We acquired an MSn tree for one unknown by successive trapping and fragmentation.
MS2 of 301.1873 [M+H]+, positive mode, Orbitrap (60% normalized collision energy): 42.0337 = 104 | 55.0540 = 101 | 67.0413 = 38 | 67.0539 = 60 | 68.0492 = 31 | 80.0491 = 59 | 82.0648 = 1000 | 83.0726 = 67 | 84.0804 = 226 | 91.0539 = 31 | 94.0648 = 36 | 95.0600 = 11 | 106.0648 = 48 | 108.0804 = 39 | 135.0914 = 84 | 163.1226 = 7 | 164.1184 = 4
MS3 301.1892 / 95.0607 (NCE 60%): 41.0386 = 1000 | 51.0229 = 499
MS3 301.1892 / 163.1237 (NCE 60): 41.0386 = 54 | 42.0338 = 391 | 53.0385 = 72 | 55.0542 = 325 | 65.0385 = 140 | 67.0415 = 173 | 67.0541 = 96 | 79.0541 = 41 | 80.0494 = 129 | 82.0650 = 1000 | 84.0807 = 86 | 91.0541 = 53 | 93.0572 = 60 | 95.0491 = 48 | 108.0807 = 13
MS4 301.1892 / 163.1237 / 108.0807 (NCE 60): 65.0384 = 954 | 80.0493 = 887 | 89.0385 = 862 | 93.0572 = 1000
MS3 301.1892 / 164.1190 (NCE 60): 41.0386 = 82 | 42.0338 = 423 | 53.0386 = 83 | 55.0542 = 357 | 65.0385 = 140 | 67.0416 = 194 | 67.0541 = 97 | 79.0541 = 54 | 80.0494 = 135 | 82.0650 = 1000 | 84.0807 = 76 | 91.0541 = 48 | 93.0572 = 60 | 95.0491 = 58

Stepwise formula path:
C14H21N8+, minus C5H7N5 gives C9H14N3+
formula	C14H20N8
smiles	c1(C2CC2)cn(C2CCN(Cc3nnnn3C3CC3)C2)nn1
